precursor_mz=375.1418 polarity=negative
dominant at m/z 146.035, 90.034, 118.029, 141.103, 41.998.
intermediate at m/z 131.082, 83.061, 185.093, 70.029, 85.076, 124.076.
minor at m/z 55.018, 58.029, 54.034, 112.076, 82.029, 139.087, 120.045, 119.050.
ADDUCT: [M-H]-
CANDIDATE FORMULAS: C12H24F3N4O4P (+0.9 ppm), C16H20N6O5 (-1.2 ppm), C17H27ClFN2O2P (+2.1 ppm), C16H26ClFN4OS (-2.4 ppm); 55 CHNOPSFCl formulas within 5 ppm
FORMULA: C16H20N6O5
FRAGMENTS: 185.093 C8H13N2O3-; 146.035 C7H4N3O-; 141.103 C7H13N2O-; 131.082 C5H11N2O2-; 85.076 C4H9N2-; 83.061 C4H7N2-; 70.029 C3H4NO-; 41.998 CNO-
DIAGNOSTIC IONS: 41.998 = cyanate
GROUPS: carboxylic acid, amide, urea, benzene ring
SMILES: NC(=O)NCCCC(NC(=O)CCn1nnc2ccccc2c1=O)C(=O)O
INSTRUMENT: Orbitrap ID-X
COLLISION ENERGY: NCE 60
